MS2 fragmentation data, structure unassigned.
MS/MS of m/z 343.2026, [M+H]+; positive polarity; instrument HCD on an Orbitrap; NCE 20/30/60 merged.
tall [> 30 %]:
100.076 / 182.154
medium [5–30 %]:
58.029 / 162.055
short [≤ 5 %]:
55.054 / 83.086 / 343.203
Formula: C20H26N2O3
Name: cilostamide
Smiles: CN(C(=O)CCCOc1ccc2[nH]c(=O)ccc2c1)C1CCCCC1
